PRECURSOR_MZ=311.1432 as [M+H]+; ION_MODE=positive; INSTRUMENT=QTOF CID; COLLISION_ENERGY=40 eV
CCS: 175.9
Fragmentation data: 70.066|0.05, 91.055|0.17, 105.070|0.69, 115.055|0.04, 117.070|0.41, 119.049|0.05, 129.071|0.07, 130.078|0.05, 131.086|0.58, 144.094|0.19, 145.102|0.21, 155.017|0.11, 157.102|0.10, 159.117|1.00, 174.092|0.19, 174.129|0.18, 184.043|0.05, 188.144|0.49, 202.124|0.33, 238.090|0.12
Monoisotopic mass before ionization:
310.1351
Write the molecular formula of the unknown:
C15H22N2O3S
Which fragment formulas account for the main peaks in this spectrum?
159.117 C12H15+; 131.086 C10H11+; 105.070 C8H9+
Proposed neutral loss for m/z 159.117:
C3H8N2O3S
Can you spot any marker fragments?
91.055 = benzyl/tropylium
2D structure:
C(=O)(CS(=O)(=O)NC)N1CCC(c2ccccc2C)CC1
Compound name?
N-methyl-2-[4-(2-methylphenyl)piperidin-1-yl]-2-oxoethane-1-sulfonamide
